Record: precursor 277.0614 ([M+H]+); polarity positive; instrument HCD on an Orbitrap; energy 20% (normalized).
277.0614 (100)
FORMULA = C16H8N2O3
PRECURSOR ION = C16H9N2O3+
